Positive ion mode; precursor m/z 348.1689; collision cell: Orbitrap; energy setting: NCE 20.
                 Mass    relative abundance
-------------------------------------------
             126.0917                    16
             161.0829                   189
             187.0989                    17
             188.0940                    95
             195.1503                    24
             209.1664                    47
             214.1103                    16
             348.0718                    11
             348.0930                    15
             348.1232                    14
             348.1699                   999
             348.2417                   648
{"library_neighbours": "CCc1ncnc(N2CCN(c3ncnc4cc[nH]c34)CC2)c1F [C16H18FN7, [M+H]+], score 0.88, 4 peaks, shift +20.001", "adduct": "[M+H]+", "formula": "C17H17N9", "precursor_ion": "C17H18N9+", "fragments": "188.0940 C9H10N5+, 161.0829 C8H9N4+"}
